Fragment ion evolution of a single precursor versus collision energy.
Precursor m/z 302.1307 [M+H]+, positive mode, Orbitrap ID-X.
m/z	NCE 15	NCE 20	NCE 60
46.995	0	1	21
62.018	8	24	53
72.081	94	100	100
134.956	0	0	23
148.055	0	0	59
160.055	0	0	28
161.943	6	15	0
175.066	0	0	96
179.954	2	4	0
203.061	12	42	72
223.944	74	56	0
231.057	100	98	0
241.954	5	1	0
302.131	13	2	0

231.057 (C12H8FN2O2+) is most intense at low collision energy but is overtaken by 72.081 (C4H10N+) at high collision energy.
MS2 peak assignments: 231.057 C12H8FN2O2+; 203.061 C11H8FN2O+; 175.066 C10H8FN2+; 72.081 C4H10N+. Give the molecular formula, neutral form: C16H16FN3O2. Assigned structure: O=C(Cn1nc(-c2ccccc2F)ccc1=O)N1CCCC1.
